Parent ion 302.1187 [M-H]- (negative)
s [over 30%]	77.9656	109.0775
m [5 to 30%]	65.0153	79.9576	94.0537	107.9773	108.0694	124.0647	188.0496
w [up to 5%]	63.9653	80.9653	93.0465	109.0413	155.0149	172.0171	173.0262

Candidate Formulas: C12H21N3O4S (+2.3 ppm), C13H14FN7O (+5.2 ppm), C10H24ClFN3O2P (-6.2 ppm), C13H22FN3S2 (+6.8 ppm), C12H22ClN5S (-8.1 ppm); 38 CHNOPSFCl formulas within 10 ppm
Formula: C12H21N3O4S
Fragments: 109.0775 C6H9N2-; 79.9576 O3S-; 77.9656 NO2S-
Smiles: CC(C)c1nc(S(=O)(=O)NCC(C(=O)O)C(C)C)c[nH]1
Instrument: Bruker timsTOF Pro 2
Collision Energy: 60 eV
Ccs: 165.3
